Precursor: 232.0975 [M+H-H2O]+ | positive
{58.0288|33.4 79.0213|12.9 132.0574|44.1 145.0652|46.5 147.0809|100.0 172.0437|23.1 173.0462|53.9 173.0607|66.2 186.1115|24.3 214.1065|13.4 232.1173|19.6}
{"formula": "C13H15NO4", "precursor_ion": "C13H14NO3+", "smiles": "COc1ccc(C2C(C(=O)O)CC(=O)N2C)cc1", "name": "2-(4-methoxyphenyl)-1-methyl-5-oxopyrrolidine-3-carboxylic acid", "instrument": "Orbitrap ID-X", "collision_energy": "30% (normalized)"}
